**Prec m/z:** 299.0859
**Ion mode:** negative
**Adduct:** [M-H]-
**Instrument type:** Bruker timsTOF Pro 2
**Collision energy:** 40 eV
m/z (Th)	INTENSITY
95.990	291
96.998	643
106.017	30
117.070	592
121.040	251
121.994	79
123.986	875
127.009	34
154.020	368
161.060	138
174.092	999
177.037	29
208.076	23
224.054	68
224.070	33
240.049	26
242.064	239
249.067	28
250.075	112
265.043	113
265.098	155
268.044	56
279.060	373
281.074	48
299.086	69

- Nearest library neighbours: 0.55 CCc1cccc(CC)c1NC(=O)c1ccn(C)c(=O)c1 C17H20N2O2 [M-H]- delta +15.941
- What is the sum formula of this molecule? C16H16N2O2S
- Functional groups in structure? amide, benzene ring, thiophene
- Connectivity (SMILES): CNC(=O)c1ccsc1NC(=O)c1ccc2c(c1)CCC2
